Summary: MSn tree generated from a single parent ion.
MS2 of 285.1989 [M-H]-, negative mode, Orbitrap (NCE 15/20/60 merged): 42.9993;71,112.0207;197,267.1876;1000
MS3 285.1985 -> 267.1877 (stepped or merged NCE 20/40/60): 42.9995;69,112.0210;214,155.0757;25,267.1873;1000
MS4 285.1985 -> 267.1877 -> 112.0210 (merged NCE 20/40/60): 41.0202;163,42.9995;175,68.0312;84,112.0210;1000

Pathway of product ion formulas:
C13H26BN2O4- -(H2O)-> C13H24BN2O3-
Question: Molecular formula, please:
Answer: C13H27BN2O4
Question: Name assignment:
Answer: Arginase inhibitor 1
Question: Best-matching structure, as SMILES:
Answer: NC(CCCCB(O)O)(CCN1CCCCC1)C(=O)O
